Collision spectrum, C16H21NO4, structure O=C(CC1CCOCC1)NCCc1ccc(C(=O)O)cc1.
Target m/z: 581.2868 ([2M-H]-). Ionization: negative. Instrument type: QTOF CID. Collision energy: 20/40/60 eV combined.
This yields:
ProductMz | 246.149 | 290.140
RelativeIntensity | 0.10 | 1.00
